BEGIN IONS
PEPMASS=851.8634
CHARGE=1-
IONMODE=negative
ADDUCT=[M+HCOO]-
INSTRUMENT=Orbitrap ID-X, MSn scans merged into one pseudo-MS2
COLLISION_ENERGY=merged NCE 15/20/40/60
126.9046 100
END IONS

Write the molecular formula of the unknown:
C18H24I3N3O9
Can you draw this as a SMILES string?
Ic1c(C(=O)NCC(O)CO)c(I)c(N(CCO)C(=O)CO)c(I)c1C(=O)NCC(O)CO
Which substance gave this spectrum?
ioversol
